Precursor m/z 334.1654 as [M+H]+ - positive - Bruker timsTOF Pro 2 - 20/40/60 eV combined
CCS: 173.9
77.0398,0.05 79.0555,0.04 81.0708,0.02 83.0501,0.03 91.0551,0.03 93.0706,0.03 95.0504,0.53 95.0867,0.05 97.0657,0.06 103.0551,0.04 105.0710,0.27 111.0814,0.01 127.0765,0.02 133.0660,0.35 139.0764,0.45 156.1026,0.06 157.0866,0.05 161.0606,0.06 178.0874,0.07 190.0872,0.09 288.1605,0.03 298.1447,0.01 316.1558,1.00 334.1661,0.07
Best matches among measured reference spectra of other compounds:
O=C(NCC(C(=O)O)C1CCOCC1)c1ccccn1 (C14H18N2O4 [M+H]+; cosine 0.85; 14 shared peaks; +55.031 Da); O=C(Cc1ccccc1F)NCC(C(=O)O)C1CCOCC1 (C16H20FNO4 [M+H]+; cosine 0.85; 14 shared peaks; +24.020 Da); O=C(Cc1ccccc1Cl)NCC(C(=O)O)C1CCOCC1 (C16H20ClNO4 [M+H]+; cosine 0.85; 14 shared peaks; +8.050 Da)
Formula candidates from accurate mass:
C18H23NO5 (+1.5 ppm), C16H20FN5O2 (-5.9 ppm), C13H27Cl2F2N3 (+9.3 ppm); 37 CHNOPSFCl formulas within 10 ppm
Assigned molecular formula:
C18H23NO5
SMILES:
O=C(NCC(C(=O)O)C1CCOCC1)C1COc2ccccc2C1
